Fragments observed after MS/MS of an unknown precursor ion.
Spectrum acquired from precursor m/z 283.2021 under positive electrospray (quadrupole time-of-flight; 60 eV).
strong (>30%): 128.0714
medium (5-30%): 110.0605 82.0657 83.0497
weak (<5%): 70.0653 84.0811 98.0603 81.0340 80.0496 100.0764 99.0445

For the [M+H]+ case the neutral comes to 283.2021 - 1.0073 = 282.1948 Da.
The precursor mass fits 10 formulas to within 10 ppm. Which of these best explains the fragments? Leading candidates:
C8H26N8OS -0.7 ppm, 4%
C15H26N2O3 +1.7 ppm, 100%
C9H27N6O2P +5.4 ppm, 4%
C13H23FN6 -7.1 ppm, 29%
C8H23FN8O2 +7.2 ppm, 4%
Discriminating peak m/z 128.0714: C15H26N2O3 explains as C6H10NO2+; C13H23FN6 has no candidate.
In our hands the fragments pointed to C15H26N2O3: +1.7 ppm, RDBE 4.
Main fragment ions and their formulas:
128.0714 C6H10NO2+, loss of C9H17NO
110.0605 C6H8NO+, loss of C9H19NO2
83.0497 C5H7O+, loss of C10H20N2O2
82.0657 C5H8N+, loss of C10H19NO3
Compound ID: 1-{[methyl(4-methylcyclohexyl)carbamoyl]methyl}pyrrolidine-3-carboxylic acid; molecular formula C15H26N2O3; SMILES CC1CCC(N(C)C(=O)CN2CCC(C(=O)O)C2)CC1
